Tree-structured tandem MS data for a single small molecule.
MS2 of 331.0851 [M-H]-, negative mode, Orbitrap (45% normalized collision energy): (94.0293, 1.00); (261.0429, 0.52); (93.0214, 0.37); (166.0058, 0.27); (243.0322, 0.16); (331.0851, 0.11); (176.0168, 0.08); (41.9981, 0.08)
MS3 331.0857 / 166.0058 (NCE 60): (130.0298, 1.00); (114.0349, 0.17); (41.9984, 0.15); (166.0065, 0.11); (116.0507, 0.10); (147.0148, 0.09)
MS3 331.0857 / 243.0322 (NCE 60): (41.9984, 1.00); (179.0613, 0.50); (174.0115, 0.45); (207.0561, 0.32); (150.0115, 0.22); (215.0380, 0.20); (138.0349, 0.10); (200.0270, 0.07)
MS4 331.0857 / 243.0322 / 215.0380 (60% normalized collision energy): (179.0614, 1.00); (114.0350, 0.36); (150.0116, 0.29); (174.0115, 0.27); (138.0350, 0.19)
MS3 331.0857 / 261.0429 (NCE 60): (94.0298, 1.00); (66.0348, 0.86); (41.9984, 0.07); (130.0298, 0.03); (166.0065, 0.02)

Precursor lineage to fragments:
C17H16ClN2O3-, minus C9H11NO2 gives C8H5ClNO-
C17H16ClN2O3-, minus C4H8O2 gives C13H8ClN2O-, minus CO gives C12H8ClN2-
C17H16ClN2O3-, minus C4H6O gives C13H10ClN2O2-
Formula: C17H17ClN2O3
Smiles: Cc1ccc(Cl)cc1NC(=O)c1ccnc(OC2CCOC2)c1
